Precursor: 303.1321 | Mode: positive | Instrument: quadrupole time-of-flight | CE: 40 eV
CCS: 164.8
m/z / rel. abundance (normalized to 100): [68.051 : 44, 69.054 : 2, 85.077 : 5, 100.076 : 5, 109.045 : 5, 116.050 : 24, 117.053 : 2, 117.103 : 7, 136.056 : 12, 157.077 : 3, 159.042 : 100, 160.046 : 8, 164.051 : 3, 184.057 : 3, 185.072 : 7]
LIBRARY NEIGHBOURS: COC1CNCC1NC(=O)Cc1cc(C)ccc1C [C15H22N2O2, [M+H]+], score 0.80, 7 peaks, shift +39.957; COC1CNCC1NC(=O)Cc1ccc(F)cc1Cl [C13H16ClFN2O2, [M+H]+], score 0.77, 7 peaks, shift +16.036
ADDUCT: [M+H]+
FORMULA: C14H17F3N2O2
FRAGMENTS: 159.042 C8H6F3+; 117.103 C5H13N2O+; 68.051 C4H6N+
SMILES: COC1CNCC1NC(=O)Cc1ccccc1C(F)(F)F
